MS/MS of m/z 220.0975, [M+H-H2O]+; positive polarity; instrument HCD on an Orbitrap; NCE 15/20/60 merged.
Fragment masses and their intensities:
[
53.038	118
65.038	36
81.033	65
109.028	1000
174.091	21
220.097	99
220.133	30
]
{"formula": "C12H15NO4", "groups": "carboxylic acid; amide; furan", "smiles": "Cc1ccoc1C(=O)NC1CCC(C(=O)O)C1"}
